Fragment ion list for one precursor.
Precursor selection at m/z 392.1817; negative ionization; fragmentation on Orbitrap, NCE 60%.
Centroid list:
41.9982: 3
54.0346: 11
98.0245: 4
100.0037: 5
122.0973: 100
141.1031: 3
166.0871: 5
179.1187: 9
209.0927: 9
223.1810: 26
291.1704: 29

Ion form [M-H]-; neutral M computed as 392.1817 + 1.0073 = 393.1890.
The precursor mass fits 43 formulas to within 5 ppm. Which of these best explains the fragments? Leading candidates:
C13H28N7O5P +0.1 ppm, 100%
C14H28ClN7O4 -0.4 ppm, 100%
C12H24FN9O5 +1.4 ppm, 100%
C19H27N3O6 -2.6 ppm, 100%
Equal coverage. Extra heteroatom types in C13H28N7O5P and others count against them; C19H27N3O6 stands (-2.6 ppm, RDBE 8).
Fragment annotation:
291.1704 C16H23N2O3-, loss of C3H3NO3
223.1810 C13H23N2O-, loss of C6H3NO5
209.0927 C10H13N2O3-, loss of C9H13NO3
179.1187 C10H15N2O-, loss of C9H11NO5
122.0973 C8H12N-, loss of C11H14N2O6
100.0037 C3H2NO3-, loss of C16H24N2O3
54.0346 C3H4N-, loss of C16H22N2O6
Substructures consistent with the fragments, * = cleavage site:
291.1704 *C1C(=O)N(C2CCCCC2)C(=O)N(C2CCCCC2)C1=O
223.1810 *N(C(=O)N(*)C1CCCCC1)C1CCCCC1
100.0037 *C(=O)NCC(=O)O
Matched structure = Daprodustat, C19H27N3O6, O=C(O)CNC(=O)C1C(=O)N(C2CCCCC2)C(=O)N(C2CCCCC2)C1=O
